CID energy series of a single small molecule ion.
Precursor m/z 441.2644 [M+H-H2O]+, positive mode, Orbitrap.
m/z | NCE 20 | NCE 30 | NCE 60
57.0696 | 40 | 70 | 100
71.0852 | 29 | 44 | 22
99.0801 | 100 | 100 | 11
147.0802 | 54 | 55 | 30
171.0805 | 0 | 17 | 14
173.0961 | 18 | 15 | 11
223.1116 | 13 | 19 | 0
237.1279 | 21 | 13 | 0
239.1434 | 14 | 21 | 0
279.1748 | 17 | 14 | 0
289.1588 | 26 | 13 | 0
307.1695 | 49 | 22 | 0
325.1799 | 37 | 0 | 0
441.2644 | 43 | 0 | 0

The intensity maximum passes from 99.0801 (C6H11O+) at low energy to 57.0696 (C4H9+) at high energy.
{"fragments": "325.1799 C21H25O3+, 307.1695 C21H23O2+, 289.1588 C21H21O+, 279.1748 C20H23O+, 239.1434 C17H19O+, 237.1279 C17H17O+, 223.1116 C16H15O+, 173.0961 C12H13O+", "formula": "C27H38O6", "class": "Steroids and steroid derivatives / Pregnane steroids", "smiles": "CC(C)(C)CC(=O)OCC(=O)C1(O)CCC2C3CCC4=CC(=O)C=CC4(C)C3C(O)CC21C", "name": "prednisolone tebutate"}
